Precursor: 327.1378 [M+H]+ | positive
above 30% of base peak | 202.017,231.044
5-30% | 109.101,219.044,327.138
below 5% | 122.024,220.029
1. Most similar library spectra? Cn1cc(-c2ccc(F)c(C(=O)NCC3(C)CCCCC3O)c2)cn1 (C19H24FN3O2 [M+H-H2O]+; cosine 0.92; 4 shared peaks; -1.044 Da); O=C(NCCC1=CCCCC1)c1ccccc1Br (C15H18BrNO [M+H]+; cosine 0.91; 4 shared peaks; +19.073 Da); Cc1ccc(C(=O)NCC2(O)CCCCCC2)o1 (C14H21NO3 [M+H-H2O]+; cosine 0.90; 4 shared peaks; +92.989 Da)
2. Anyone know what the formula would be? C15H22N2O4S
3. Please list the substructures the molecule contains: amide; sulfonamide; furan
4. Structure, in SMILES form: C1CCC1(CNC(=O)c1ccc(CNS(C)(=O)=O)o1)C1CC1
5. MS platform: Bruker timsTOF Pro 2
6. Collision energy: 20 eV
7. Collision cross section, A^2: 175.0
